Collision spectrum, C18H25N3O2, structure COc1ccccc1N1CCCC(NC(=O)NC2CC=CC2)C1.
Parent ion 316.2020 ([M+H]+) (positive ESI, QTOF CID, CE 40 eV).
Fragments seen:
- HIGH, 30-100%: 190.1233 [C12H16NO+] 162.0920 [C10H12NO+]
- MID, 5-30%: 174.0920 [C11H12NO+] 159.1047 [C11H13N+] 233.1289 [C13H17N2O2+] 160.0763 [C10H10NO+] 175.0986 [C11H13NO+] 147.0682 [C9H9NO+] 136.0762 [C8H10NO+] 84.0809 [C5H10N+] 133.0525 [C8H7NO+] 127.0871 [C6H11N2O+] 130.0655 [C9H8N+] 134.0603 [C8H8NO+]
- LOW, 0-5%: 131.0734 [C9H9N+] 158.0967 [C11H12N+]
CCS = 177.2
